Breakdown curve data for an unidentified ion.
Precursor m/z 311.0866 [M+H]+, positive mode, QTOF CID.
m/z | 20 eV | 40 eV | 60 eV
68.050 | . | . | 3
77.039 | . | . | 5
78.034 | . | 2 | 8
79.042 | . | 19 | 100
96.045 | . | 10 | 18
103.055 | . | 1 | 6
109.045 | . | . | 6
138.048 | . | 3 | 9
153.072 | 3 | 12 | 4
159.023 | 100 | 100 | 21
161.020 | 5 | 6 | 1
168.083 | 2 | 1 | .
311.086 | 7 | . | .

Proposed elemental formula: C14H15FN2O3S. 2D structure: COc1ccc(C(C)NS(=O)(=O)c2cccnc2)cc1F. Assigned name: N-[1-(3-fluoro-4-methoxyphenyl)ethyl]pyridine-3-sulfonamide.
